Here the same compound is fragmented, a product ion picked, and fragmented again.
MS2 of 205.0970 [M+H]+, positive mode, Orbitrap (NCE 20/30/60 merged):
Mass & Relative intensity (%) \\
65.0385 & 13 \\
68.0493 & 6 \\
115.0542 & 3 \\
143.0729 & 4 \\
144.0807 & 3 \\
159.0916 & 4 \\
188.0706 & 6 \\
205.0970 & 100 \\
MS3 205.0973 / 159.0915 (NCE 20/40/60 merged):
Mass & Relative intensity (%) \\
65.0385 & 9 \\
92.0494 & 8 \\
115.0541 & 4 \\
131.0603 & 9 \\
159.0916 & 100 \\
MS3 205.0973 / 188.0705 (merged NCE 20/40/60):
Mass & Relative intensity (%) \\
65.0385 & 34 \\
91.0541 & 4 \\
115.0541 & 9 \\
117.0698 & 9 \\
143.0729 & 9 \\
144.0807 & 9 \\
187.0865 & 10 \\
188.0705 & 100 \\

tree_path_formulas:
C11H13N2O2+, minus CH2O2 gives C10H11N2+
C11H13N2O2+, minus H3N gives C11H10NO2+
1. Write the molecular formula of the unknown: C11H12N2O2
2. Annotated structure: O=C(O)c1ccc(NC2=NCCC2)cc1
3. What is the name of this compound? 4-[(3,4-dihydro-2H-pyrrol-5-yl)amino]benzoic acid
